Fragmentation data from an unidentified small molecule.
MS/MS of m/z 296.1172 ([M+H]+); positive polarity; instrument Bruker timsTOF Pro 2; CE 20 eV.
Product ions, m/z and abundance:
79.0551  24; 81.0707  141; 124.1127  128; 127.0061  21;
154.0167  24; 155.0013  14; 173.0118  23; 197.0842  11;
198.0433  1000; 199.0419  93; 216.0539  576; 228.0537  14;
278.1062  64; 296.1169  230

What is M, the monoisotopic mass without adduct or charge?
295.1088
Write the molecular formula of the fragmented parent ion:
C14H19ClN3O2+
Give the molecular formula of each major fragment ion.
278.1062 C14H17ClN3O+; 216.0539 C8H11ClN3O2+; 198.0433 C8H9ClN3O+; 124.1127 C8H14N+; 81.0707 C6H9+
Based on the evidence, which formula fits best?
C14H18ClN3O2
How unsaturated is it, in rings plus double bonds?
7
Deduced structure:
C12(CCCC1)CN(C(=O)c1nc(C)ncc1Cl)CCO2
